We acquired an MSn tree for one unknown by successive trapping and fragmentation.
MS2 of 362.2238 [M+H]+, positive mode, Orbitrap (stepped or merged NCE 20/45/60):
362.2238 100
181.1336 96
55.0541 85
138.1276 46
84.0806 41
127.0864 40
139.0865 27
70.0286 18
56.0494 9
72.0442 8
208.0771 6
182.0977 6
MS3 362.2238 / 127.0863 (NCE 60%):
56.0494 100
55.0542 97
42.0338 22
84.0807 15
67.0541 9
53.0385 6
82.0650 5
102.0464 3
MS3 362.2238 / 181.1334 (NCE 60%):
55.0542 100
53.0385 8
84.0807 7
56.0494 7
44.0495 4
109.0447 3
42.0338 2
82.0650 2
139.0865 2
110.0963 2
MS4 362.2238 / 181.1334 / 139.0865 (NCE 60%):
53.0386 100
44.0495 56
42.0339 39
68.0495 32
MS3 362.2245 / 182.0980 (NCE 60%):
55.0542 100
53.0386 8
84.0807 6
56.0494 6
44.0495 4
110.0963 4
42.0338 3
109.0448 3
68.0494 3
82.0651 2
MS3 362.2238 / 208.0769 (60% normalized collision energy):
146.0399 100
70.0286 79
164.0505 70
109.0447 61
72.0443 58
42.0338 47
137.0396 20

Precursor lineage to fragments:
C20H29FN3O2+, minus C14H18FNO gives C6H11N2O+
C20H29FN3O2+, minus C10H12FNO gives C10H17N2O+, minus C3H6 gives C7H11N2O+
C20H29FN3O2+, minus C10H16N2O gives C10H13FNO+
C20H29FN3O2+, minus C9H18N2 gives C11H11FNO2+
Determine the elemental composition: C20H28FN3O2
Structure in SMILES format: O=C(NC1CCN(CC2CC2)CC1)N1CCOC(c2cccc(F)c2)C1
